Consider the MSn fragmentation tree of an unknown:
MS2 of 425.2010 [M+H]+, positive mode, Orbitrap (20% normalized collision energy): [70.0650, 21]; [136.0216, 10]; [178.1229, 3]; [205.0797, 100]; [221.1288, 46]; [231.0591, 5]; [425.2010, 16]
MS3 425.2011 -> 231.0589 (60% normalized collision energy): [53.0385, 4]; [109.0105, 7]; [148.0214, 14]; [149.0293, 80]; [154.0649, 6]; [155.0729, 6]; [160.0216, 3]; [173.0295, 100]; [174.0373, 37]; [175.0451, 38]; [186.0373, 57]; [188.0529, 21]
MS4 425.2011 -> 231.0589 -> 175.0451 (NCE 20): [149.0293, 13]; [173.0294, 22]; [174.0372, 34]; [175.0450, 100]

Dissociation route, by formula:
C23H29N4O2S+ -(C11H18N2O)-> C12H11N2OS+ -(C2H2NO)-> C10H9NS+
1. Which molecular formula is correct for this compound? C23H28N4O2S
2. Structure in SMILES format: CN(C)CCOc1cccc(CNC(=O)N2CCCC2c2nc3ccccc3s2)c1
